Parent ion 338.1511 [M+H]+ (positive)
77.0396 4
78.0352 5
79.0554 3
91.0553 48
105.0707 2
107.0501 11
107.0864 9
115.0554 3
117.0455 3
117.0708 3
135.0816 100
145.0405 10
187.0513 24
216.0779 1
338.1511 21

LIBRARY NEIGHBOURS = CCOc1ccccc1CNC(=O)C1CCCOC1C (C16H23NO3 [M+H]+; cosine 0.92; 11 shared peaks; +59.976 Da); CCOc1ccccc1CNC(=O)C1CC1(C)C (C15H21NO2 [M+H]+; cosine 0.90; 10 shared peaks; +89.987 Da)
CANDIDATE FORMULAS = C13H21F2N3O5 (-3.3 ppm), C19H19N3O3 (+3.5 ppm), C17H16FN7 (-3.9 ppm), C14H28ClN3S2 (+7.4 ppm); 48 CHNOPSFCl formulas within 10 ppm
FORMULA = C19H19N3O3
GROUPS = amide; benzene ring; pyridine
SMILES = CCOc1ccccc1CNC(=O)c1c(-c2ccccn2)noc1C
INSTRUMENT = Bruker timsTOF Pro 2
COLLISION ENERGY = 20/40/60 eV combined
CCS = 178.6
